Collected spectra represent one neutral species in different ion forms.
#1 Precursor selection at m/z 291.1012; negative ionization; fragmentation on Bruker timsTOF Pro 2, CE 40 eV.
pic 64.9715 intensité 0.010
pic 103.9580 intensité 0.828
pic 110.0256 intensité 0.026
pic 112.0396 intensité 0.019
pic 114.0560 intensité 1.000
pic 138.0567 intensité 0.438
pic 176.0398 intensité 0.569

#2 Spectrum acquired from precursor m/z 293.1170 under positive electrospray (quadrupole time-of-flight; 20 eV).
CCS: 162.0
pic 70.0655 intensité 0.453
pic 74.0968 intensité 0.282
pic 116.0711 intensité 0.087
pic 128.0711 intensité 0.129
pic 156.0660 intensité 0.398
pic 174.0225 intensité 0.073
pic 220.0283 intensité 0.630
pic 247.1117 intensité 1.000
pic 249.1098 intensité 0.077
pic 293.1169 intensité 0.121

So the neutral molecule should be 292.1085 from 291.1012 as [M-H]-, 292.1097 from 293.1170 as [M+H]+.
{"formula": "C11H20N2O5S", "fragments": "from the [M-H]- precursor, 176.0398 C6H10NO3S-; 138.0567 C7H8NO2-; 114.0560 C5H8NO2-; 103.9580 C2O3S-", "smiles": "CCN(CC)S(=O)(=O)CC(=O)N1CCCC1C(=O)O"}
